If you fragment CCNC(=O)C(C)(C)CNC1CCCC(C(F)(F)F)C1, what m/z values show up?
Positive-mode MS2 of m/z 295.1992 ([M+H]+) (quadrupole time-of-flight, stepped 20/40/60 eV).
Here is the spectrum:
87.068	55	C4H9NO+
88.076	59	C4H10NO+
91.055	24	C7H7+
98.097	71	C6H12N+
109.045	56	C7H6F+
111.061	100	C7H8F+
116.107	369	C6H14NO+
128.108	53	C7H14NO+
131.067	119	C7H9F2+
151.073	24	C7H10F3+
180.100	554	C8H13F3N+
295.201	999	C14H26F3N2O+
